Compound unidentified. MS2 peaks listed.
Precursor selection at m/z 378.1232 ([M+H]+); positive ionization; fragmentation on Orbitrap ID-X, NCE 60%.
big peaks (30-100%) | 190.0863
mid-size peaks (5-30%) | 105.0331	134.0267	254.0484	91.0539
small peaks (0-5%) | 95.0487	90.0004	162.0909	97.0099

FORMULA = C16H19N5O4S
SMILES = N1(S(=O)(=O)c2ccc(C(=O)N3CC(n4nccn4)C3)cc2)CCOCC1
